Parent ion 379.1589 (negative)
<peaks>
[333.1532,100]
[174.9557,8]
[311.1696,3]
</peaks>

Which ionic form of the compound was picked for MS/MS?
[M+HCOO]-
Provide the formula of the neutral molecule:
C17H20F2N4O
Fragment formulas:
333.1532 C17H19F2N4O-
Unsaturation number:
9
Structure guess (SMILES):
C(=O)(Nc1ccc(F)c(F)c1)C(C)N1CCCC(n2cccn2)C1
MS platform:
Orbitrap ID-X
CE:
20% (normalized)
